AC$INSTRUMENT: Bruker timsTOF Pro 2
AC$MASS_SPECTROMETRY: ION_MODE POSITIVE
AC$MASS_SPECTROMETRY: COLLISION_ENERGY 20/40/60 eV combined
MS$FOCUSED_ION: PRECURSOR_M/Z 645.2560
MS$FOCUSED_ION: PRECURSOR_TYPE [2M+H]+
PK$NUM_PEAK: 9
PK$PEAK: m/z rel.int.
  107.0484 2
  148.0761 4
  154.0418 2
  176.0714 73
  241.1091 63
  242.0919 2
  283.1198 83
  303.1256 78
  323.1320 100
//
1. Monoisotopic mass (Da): 322.1241
2. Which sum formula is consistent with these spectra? C15H16F2N4O2
3. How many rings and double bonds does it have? 9
4. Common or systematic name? N-[5-(difluoromethyl)-1-methyl-1H-pyrazol-4-yl]-3-acetamido-4-methylbenzamide
5. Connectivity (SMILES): CC(=O)Nc1cc(C(=O)Nc2cnn(C)c2C(F)F)ccc1C
